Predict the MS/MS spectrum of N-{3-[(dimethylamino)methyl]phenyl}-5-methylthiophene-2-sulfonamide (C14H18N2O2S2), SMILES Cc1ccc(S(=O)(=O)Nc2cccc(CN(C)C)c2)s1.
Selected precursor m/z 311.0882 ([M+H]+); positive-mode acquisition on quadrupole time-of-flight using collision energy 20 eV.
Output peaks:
s, above 30% of base peak: 202.069, 266.031 [C12H12NO2S2+], 311.089 [C14H19N2O2S2+] | m, 5-30%: 168.082, 169.089, 187.046, 232.044 | w, below 5%: 201.061
